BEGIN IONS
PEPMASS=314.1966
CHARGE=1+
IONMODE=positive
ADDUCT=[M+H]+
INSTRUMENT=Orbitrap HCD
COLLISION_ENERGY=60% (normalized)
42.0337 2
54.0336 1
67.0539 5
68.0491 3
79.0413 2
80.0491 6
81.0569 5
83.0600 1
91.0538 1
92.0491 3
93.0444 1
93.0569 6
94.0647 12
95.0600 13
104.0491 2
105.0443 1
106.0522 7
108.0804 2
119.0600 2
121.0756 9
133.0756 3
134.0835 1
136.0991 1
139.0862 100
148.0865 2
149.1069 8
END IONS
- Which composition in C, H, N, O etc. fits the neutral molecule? C17H23N5O
- Annotated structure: CN(C)c1ccnc(C(=O)N2CCCCC2c2ccnn2C)c1
